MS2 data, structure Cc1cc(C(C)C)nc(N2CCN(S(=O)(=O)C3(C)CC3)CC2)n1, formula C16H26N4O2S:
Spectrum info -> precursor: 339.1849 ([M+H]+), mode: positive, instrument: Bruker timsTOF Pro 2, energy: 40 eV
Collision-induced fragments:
137.095 55
150.103 26
152.119 999
164.119 175
176.119 45
178.135 214
190.134 47
219.161 45
339.185 86
CCS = 176.2
